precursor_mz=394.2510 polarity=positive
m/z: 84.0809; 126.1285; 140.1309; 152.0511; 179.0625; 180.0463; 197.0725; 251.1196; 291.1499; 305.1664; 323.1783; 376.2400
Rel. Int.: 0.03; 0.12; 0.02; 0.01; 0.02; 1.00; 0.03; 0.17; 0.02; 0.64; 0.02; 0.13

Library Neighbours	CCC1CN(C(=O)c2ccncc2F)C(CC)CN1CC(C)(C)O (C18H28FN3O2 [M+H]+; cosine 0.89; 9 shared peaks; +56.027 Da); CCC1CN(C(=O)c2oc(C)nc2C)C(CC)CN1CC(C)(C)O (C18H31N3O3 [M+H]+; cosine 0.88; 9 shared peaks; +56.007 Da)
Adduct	[M+H]+
Formula	C21H32FN3O3
Groups	amide, alcohol, tertiary amine, benzene ring, piperazine, aryl fluoride
Smiles	CCC1CN(C(=O)c2cc(NC(C)=O)ccc2F)C(CC)CN1CC(C)(C)O
Instrument	Bruker timsTOF Pro 2
Collision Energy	40 eV
Ccs	191.3
